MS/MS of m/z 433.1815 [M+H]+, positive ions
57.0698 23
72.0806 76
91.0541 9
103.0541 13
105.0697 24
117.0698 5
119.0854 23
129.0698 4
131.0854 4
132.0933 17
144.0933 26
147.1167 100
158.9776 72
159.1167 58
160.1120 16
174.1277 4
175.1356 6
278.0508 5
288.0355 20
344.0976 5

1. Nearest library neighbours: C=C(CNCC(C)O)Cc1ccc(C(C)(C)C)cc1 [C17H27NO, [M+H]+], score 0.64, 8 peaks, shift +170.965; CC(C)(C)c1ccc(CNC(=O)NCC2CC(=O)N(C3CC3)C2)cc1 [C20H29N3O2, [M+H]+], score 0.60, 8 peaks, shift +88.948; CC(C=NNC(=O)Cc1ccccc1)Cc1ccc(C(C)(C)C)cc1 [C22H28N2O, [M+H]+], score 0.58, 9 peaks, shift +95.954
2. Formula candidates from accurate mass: C22H28F4O2S (-0.9 ppm), C22H29ClN4OS (-1.9 ppm), C17H23F3N6O4 (+2.2 ppm), C15H34ClN4O4PS (+3.5 ppm); 88 CHNOPSFCl formulas within 5 ppm
3. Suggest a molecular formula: C22H29ClN4OS
4. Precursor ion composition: C22H30ClN4OS+
5. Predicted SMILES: CSc1ncc(Cl)c(C(=O)NCC(c2ccc(C(C)(C)C)cc2)N2CCCC2)n1
6. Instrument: Orbitrap ID-X
7. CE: 60% (normalized)
